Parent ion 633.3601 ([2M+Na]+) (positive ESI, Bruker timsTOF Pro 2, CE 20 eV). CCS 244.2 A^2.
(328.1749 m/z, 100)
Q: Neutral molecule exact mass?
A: 305.1852
Q: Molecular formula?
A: C15H23N5O2
Q: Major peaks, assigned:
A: 328.1749 C15H23N5NaO2+
